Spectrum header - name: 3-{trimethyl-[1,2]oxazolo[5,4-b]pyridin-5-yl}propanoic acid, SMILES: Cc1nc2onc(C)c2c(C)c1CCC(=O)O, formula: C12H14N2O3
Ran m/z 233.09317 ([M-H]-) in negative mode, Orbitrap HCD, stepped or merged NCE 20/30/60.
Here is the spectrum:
s (> 30 %) at m/z 173.07147 [C10H9N2O-],189.10271 [C11H13N2O-],215.08193 [C12H11N2O2-],233.09245 [C12H13N2O3-].
m (5–30 %) at m/z 41.99813,148.07625,159.05578 [C9H7N2O-],160.06359 [C9H8N2O-],174.07921 [C10H10N2O-].
w (≤ 5 %) at m/z 161.07129 [C9H9N2O-],200.05818 [C11H8N2O2-].
